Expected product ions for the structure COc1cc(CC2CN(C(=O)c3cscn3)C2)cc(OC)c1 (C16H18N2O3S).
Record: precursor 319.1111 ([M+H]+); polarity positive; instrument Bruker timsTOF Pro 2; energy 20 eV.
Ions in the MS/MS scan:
strong (>30%): 191.107 [C12H15O2+]
medium (5-30%): 111.986 [C4H2NOS+] 114.001 [C4H4NOS+] 301.101 [C16H17N2O2S+] 319.112 [C16H19N2O3S+]
weak (<5%): 129.013 [C4H5N2OS+] 159.081 [C11H11O+] 160.089 [C11H12O+] 176.084 [C11H12O2+] 189.092 [C12H13O2+]
CCS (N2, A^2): 168.0
